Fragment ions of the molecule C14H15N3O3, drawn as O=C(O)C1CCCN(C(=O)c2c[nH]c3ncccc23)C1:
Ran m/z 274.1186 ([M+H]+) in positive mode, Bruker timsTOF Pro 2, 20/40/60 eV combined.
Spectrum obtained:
M/Z: 92.050 117.045 118.053 119.061 128.071 145.040 147.056 274.120
I(rel): 11 8 9 46 7 15 41 100
Ion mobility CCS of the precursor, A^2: 164.1
